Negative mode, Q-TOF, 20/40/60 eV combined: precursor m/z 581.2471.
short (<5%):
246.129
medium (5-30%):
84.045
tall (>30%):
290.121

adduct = [2M-H]-
formula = C16H18FNO3
precursor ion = C32H35F2N2O6-
fragments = 84.045 C4H6NO-
groups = carboxylic acid, amide, benzene ring, aryl fluoride
smiles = CC1CCc2c(F)cccc2C1NC(=O)C1CC1C(=O)O
